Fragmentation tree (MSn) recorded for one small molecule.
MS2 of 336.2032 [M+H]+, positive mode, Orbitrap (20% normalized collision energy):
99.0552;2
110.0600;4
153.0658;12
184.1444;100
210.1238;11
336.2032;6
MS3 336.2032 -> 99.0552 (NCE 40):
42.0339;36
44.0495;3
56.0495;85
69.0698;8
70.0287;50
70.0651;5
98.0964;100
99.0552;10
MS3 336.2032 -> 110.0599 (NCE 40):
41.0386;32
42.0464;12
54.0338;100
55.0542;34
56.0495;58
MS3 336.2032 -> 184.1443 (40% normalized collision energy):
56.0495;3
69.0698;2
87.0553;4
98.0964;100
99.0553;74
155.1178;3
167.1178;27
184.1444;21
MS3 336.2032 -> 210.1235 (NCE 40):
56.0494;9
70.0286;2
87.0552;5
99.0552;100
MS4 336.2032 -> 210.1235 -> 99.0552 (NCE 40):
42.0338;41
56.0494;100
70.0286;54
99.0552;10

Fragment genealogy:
C16H26N5O3+ -(C12H19N3O2)-> C4H7N2O+
C16H26N5O3+ -(C10H18N4O2)-> C6H8NO+
C16H26N5O3+ -(C7H8N2O2)-> C9H18N3O+
C16H26N5O3+ -(C6H10N2O)-> C10H16N3O2+ -(C6H9NO)-> C4H7N2O+
{"formula": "C16H25N5O3", "smiles": "CCc1nc(CNC(=O)N2CCC(CN3CCNC3=O)CC2)co1", "name": "N-[(2-ethyl-1,3-oxazol-4-yl)methyl]-4-[(2-oxoimidazolidin-1-yl)methyl]piperidine-1-carboxamide"}
